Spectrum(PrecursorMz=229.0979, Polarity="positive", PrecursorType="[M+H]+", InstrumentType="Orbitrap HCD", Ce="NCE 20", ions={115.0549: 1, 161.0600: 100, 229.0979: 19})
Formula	C13H12N2O2
Fragments	161.0600 C10H9O2+
Class	Cinnamic acids and derivatives / Cinnamic acids
Smiles	O=C(O)C=Cc1ccc(Cn2ccnc2)cc1
Name	ozagrel
